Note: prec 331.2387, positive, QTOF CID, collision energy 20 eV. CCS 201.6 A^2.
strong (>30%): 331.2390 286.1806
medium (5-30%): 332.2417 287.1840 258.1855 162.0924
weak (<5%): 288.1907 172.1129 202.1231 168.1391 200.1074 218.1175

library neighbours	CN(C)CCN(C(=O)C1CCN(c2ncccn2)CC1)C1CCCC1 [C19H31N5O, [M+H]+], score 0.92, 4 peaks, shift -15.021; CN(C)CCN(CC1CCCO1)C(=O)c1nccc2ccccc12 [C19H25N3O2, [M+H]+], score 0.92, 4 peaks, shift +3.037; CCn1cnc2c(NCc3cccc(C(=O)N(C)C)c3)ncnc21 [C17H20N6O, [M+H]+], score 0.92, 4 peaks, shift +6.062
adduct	[M+H]+
formula	C20H30N2O2
fragments	286.1806 C18H24NO2+; 258.1855 C17H24NO+; 172.1129 C12H14N+; 162.0924 C10H12NO+
smiles	CN(C)Cc1ccc(C(=O)N2CCC(OC3CCCC3)CC2)cc1
name	({4-[4-(cyclopentyloxy)piperidine-1-carbonyl]phenyl}methyl)dimethylamine
